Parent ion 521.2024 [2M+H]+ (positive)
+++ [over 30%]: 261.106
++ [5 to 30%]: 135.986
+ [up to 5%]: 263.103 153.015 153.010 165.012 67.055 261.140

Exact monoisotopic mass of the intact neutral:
260.0983
Formula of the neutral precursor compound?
C14H16N2OS
Annotate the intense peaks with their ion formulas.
261.106 C14H17N2OS+; 135.986 C6H2NOS+
Best-matching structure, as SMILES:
N#Cc1ccsc1C(=O)N1CC2CCCCC2C1
Instrument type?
Bruker timsTOF Pro 2
Energy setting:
20/40/60 eV combined
CCS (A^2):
226.2
